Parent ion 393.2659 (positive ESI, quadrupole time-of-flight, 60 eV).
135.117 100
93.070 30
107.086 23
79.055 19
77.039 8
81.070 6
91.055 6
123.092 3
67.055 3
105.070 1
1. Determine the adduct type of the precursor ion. [M+H]+
2. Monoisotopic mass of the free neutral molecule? 392.2576
3. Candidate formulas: C11H31F3N10O2 (+0.7 ppm), C24H32N4O (+2.6 ppm), C16H33F5N4O (+3.0 ppm), C23H36O5 (+6.0 ppm), C16H33FN6O4 (+9.9 ppm); 31 CHNOPSFCl formulas within 10 ppm
4. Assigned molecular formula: C24H32N4O
5. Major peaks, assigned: 135.117 C10H15+; 107.086 C8H11+; 93.070 C7H9+; 81.070 C6H9+; 79.055 C6H7+; 77.039 C6H5+
6. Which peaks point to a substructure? 77.039 = phenyl
7. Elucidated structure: Cc1nn(C)c(C)c1CC(=O)Nc1ccccc1NC12CC3CC(CC(C3)C1)C2
8. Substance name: N-{2-[(adamantan-1-yl)amino]phenyl}-2-(1,3,5-trimethyl-1H-pyrazol-4-yl)acetamide
